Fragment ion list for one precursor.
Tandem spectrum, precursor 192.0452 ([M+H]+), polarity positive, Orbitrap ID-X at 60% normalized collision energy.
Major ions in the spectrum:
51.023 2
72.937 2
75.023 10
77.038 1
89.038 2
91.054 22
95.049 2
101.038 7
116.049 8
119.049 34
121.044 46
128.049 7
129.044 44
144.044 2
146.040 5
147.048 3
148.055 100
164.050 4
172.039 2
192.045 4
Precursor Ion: C10H7FNO2+
Formula: C10H6FNO2
Name: 7-fluoroisoquinoline-8-carboxylic acid
Smiles: c1cc2ccncc2c(C(=O)O)c1F
